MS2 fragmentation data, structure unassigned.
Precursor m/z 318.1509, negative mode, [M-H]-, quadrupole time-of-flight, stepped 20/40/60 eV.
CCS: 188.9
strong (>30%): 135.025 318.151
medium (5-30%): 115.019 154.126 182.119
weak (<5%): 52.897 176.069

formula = C18H22FNO3
smiles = O=C(NCC1(CCO)CCCCC1)c1cc2cc(F)ccc2o1
name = 5-fluoro-N-{[1-(2-hydroxyethyl)cyclohexyl]methyl}-1-benzofuran-2-carboxamide
